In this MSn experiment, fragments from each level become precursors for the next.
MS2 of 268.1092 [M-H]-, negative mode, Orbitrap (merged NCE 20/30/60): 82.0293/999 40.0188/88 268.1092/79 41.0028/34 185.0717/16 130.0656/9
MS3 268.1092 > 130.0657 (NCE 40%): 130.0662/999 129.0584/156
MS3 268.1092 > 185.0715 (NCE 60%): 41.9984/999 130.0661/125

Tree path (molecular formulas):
C15H14N3O2- -(C6H6N2O2)-> C9H8N-
C15H14N3O2- -(C4H5NO)-> C11H9N2O-
Which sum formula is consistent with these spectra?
C15H15N3O2
Inferred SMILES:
Cc1ccc2[nH]c(C(=O)NCc3cc(C)on3)cc2c1
